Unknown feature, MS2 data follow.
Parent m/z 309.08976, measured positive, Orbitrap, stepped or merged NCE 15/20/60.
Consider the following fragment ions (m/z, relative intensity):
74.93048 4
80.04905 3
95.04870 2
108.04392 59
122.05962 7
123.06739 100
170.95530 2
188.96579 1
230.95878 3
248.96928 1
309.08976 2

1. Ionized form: [M+H]+
2. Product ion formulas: 123.06739 C7H9NO+, 122.05962 C7H8NO+, 108.04392 C6H6NO+
3. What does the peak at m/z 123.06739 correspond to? C7H9NO+
4. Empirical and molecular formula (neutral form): C14H16N2O4S
5. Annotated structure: COc1ccc(NS(=O)(=O)c2cc(N)ccc2OC)cc1
